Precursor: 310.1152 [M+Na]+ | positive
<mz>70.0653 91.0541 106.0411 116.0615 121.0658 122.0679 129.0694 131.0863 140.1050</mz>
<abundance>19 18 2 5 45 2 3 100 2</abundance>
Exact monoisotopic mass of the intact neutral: 287.1270. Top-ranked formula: C15H17N3O3. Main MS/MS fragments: 131.0863 C10H11+; 121.0658 C8H9O+; 116.0615 C9H8+; 91.0541 C7H7+. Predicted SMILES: C=CCc1ccc(OCC(=O)Nc2cc[nH]n2)c(OC)c1. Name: 2-[2-methoxy-4-(prop-2-en-1-yl)phenoxy]-N-(1H-pyrazol-3-yl)acetamide. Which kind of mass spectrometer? Bruker timsTOF Pro 2. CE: 40 eV. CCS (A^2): 179.4.
